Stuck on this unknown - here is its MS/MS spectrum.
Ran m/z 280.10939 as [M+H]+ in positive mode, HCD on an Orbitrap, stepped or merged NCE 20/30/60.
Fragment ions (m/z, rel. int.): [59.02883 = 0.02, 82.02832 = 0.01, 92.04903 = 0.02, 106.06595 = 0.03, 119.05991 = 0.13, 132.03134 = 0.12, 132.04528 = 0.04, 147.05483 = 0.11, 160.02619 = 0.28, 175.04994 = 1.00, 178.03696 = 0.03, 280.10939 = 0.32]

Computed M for [M+H]+: 280.10939 - 1.0073 = 279.1021
Got 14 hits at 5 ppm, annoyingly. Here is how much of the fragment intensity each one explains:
C13H14FN3O3 +0.7 ppm, 100%
C8H15ClFN7O +3.8 ppm, 83%
C7H15FN7O2P +4.4 ppm, 99%
C16H13N3O2 +4.8 ppm, 94%
Tied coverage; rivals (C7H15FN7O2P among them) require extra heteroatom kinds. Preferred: C13H14FN3O3, +0.7 ppm, RDBE 8.
Interpretation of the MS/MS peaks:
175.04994 C9H7N2O2+, loss of C4H8FNO
160.02619 C8H4N2O2+, loss of C5H11FNO
147.05483 C8H7N2O+, loss of C5H8FNO2
132.04528 C5H7FNO2+, loss of C8H8N2O
132.03134 C7H4N2O+, loss of C6H11FNO2
119.05991 C7H7N2+, loss of C6H8FNO3
Candidate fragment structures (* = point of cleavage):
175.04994 *C(=O)c1cnn2c(OC)cccc12
160.02619 *Oc1cccc2c(C(*)=O)cnn12
147.05483 *c1cnn2c(OC)cccc12
132.04528 *C(=O)N1CC(F)(CO)C1
Assigned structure COc1cccc2c(C(=O)N3CC(F)(CO)C3)cnn12; molecular formula C13H14FN3O3.
